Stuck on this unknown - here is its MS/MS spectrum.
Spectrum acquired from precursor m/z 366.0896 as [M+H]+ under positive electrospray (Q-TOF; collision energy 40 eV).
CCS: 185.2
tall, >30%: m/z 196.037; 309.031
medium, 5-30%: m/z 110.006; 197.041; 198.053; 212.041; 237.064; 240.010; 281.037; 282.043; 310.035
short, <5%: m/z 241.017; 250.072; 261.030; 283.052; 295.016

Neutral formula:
C17H14F3N3OS
Best-matching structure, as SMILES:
Cc1nn(-c2cccc(C(F)(F)F)c2)c2sc(C(=O)NC3CC3)cc12
